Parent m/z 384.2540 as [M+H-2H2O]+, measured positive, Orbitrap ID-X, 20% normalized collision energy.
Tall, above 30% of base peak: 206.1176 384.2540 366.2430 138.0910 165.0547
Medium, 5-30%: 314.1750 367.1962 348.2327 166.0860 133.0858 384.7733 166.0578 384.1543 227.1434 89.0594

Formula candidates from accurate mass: C24H37NO5 (+1.6 ppm), C14H35F2N7O5 (+2.6 ppm), C19H37F4NO4 (+4.7 ppm); 19 CHNOPSFCl formulas within 5 ppm. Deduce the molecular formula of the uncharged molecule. C24H37NO5. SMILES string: CC1=CC2C=C(C)C(C)C3C(CC(C)C)NC(=O)C23C(=O)CC(O)C(O)C(O)CC1. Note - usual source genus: Aspergillus.
